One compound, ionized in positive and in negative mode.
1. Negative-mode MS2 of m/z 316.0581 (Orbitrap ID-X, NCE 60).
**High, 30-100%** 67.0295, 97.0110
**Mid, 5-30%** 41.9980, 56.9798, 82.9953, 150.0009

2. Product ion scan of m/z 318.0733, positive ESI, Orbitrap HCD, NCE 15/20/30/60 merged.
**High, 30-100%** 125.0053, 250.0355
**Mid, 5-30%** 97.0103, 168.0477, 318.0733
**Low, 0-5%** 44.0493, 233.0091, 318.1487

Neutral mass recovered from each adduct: 317.0654 from 316.0581 as [M-H]-; 317.0660 from 318.0733 as [M+H]+.
Formula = C15H15N3OS2
Fragments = from the [M-H]- precursor, 97.0110 C5H5S-; 67.0295 C3H3N2-; 41.9980 CNO-
Smiles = Cc1csc(C(=O)NCC(c2ccsc2)n2cccn2)c1
